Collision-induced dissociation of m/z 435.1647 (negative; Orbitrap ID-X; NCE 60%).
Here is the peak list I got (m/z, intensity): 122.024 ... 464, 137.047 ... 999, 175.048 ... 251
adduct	[M-H]-
neutral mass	436.1722
candidate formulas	C19H20N10O3 (0.0 ppm), C18H28Cl2F2N6 (-0.2 ppm), C21H23F3N4O3 (-0.6 ppm), C14H23F3N10OS (-2.1 ppm); 99 CHNOPSFCl formulas within 5 ppm
formula	C21H23F3N4O3
smiles	COc1cccc(NC(=O)N2CCC3CN(c4ccc(C(F)(F)F)cn4)CC32)c1OC
